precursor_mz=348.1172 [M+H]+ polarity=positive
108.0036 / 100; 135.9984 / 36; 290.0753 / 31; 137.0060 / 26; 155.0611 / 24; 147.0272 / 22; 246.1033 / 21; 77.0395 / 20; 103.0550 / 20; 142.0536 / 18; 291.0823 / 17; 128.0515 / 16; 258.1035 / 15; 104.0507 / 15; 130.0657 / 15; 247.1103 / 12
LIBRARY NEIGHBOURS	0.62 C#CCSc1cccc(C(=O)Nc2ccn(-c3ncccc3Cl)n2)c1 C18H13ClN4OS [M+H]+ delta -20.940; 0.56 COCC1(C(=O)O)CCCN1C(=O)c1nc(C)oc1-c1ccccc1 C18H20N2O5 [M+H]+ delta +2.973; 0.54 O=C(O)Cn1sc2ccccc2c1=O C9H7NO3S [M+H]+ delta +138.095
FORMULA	C20H17N3OS
PRECURSOR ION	C20H18N3OS+
FRAGMENTS	290.0753 C17H12N3S+, 246.1033 C16H12N3+, 155.0611 C10H7N2+, 147.0272 C9H7S+, 142.0536 C9H6N2+, 137.0060 C7H5OS+, 108.0036 C6H4S+, 77.0395 C6H5+
SMILES	C#CCSc1cccc(C(=O)Nc2nn(-c3ccccc3)cc2C)c1
INSTRUMENT	Bruker timsTOF Pro 2
COLLISION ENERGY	60 eV
CCS	189.6
